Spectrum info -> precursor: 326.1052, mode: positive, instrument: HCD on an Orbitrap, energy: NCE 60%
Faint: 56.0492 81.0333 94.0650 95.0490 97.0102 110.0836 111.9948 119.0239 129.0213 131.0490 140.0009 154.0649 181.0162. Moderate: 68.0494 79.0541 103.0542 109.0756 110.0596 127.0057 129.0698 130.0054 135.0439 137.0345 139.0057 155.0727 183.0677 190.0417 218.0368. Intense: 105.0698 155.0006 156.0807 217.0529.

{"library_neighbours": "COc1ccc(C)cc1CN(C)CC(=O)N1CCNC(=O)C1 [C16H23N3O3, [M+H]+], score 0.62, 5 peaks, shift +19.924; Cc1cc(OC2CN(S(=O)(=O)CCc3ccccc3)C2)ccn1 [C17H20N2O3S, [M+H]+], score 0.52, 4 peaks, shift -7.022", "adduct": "[M+H]+", "formula": "C18H16ClN3O", "fragments": "156.0807 C11H10N+; 155.0006 C6H4ClN2O+; 105.0698 C8H9+", "smiles": "O=C(CC(c1ccccc1)n1cccc1)Nc1ccc(Cl)nc1", "name": "EiM08-39230"}
